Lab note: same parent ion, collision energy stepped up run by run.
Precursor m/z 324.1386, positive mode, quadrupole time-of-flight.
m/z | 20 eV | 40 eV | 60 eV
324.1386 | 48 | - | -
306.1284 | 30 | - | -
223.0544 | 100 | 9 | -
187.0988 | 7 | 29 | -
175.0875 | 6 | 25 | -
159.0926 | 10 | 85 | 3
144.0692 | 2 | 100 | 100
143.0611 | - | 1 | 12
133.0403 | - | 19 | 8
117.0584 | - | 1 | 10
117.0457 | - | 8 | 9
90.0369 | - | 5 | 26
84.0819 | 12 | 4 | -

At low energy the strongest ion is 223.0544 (C10H11N2O2S+), but at high energy 144.0692 (C9H8N2+) outgrows it.
- Ionized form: [M+H]+
- Annotate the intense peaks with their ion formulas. 306.1284 C15H20N3O2S+; 223.0544 C10H11N2O2S+; 159.0926 C10H11N2+; 144.0692 C9H8N2+; 143.0611 C9H7N2+; 90.0369 C3H8NS+; 84.0819 C5H10N+
- Top-ranked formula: C15H21N3O3S
- Can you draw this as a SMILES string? CC(C)n1ncc2cc(S(=O)(=O)N3CCC(O)CC3)ccc21
